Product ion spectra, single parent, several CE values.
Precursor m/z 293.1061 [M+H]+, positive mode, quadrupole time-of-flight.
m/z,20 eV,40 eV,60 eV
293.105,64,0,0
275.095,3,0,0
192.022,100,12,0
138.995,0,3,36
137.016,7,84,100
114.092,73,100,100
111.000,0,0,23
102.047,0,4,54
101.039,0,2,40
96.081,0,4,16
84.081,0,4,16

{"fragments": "192.022 C10H7ClNO+; 114.092 C6H12NO+; 111.000 C6H4Cl+; 96.081 C6H10N+; 84.081 C5H10N+", "formula": "C15H17ClN2O2", "smiles": "OC1CCCN(Cc2ncc(-c3ccc(Cl)cc3)o2)C1"}
